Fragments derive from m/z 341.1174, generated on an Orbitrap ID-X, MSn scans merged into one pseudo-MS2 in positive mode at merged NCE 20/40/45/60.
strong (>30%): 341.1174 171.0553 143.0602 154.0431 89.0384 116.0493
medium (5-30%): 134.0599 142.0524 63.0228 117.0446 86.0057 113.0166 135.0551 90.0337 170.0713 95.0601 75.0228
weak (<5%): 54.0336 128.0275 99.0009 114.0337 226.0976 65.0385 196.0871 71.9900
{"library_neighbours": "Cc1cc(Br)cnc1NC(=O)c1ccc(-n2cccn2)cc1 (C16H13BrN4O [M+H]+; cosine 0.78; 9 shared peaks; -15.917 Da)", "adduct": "[M+H]+", "neutral_mass": "340.1106", "formula": "C16H16N6OS", "smiles": "Cc1nnc(N2CC(NC(=O)c3cccc(-n4cccn4)c3)C2)s1"}
